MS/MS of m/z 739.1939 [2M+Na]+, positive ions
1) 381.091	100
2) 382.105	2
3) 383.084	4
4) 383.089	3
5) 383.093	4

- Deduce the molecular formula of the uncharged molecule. C15H22N2O4S2
- How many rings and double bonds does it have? 6
- Which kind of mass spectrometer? Bruker timsTOF Pro 2
- Collision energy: 20/40/60 eV combined
- CCS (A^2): 246.5
